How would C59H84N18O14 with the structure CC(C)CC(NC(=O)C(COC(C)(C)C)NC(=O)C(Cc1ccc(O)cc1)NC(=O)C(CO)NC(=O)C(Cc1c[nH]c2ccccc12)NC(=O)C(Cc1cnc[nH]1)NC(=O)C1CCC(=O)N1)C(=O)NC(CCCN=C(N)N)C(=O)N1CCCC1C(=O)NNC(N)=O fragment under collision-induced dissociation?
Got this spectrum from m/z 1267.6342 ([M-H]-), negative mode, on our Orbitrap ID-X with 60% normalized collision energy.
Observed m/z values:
>30% | 210.1239 175.0621 132.0560 128.0824 [C5H10N3O-] 127.0506 [C5H7N2O2-] 113.0352 [C4H5N2O2-] 111.0197 [C4H3N2O2-] 95.0243 93.0452 [C5H5N2-]
